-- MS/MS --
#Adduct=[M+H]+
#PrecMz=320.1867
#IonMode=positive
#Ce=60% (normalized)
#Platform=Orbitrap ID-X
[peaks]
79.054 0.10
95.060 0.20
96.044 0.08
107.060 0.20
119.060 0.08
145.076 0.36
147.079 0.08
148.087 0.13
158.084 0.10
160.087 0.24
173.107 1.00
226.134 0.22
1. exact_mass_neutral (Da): 319.1797
2. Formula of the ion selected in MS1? C19H22N5+
3. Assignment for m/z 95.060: C5H7N2+
4. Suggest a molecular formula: C19H21N5
5. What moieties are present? aniline nitrogen; benzene ring; pyridine; pyrrolidine; imidazole
6. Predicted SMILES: Cn1c(N2CCC3CN(c4ccccn4)CC32)nc2ccccc21
